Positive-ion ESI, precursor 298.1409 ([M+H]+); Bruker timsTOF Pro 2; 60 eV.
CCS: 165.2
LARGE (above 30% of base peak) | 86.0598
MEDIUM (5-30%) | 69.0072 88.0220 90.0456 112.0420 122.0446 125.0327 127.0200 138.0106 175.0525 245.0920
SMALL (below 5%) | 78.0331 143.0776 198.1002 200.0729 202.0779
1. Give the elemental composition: C13H19N3O5
2. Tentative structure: C(Cc1nc(C(C)C)no1)C(=O)N1CCOCC1C(=O)O
